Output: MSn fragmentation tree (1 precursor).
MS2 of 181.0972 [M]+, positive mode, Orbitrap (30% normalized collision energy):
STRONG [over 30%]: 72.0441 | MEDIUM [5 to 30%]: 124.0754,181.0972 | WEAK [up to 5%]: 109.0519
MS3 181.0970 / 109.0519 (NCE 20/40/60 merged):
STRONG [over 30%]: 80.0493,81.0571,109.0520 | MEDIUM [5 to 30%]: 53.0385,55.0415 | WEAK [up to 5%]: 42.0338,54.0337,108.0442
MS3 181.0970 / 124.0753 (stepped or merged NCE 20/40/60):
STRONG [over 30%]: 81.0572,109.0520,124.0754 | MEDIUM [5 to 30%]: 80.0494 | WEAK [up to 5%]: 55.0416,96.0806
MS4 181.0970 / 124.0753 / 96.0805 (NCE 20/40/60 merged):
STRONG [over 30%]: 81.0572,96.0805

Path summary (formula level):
C9H13N2O2+, minus C3H6NO gives C6H7NO+
C9H13N2O2+, minus C2H3NO gives C7H10NO+, minus CO gives C6H10N+
formula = C9H13N2O2+
class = Methylpyridines
name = pyridostigmine
smiles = CN(C)C(=O)Oc1ccc[n+](C)c1
